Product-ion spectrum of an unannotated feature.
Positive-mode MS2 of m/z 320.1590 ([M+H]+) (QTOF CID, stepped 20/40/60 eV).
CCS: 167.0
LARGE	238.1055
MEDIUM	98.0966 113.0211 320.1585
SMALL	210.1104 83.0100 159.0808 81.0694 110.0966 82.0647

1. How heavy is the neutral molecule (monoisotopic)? 319.1508
2. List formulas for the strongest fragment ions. 238.1055 C10H15F3NO2+; 210.1104 C9H15F3NO+; 113.0211 C3H4F3O+; 98.0966 C6H12N+
3. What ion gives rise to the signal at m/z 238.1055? C10H15F3NO2+
4. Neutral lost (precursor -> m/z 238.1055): C4H6N2
5. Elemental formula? C14H20F3N3O2
6. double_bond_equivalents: 5
7. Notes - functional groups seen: amide, piperidine, pyrazole, trifluoromethyl
8. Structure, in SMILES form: O=C(COCC(F)(F)F)N1CCCCC1Cn1cc(C)cn1
9. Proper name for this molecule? 1-{2-[(4-methyl-1H-pyrazol-1-yl)methyl]piperidin-1-yl}-2-(2,2,2-trifluoroethoxy)ethan-1-one
